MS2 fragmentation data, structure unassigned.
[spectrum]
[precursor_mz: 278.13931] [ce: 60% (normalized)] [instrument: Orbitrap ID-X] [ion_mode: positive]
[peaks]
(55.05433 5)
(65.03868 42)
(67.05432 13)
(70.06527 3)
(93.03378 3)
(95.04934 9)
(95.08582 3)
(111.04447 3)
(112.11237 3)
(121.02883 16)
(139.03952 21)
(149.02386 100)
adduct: [M+H]+
formula: C15H19NO4
smiles: O=C(O)c1ccc(C(=O)N2CCCC2CCCO)cc1
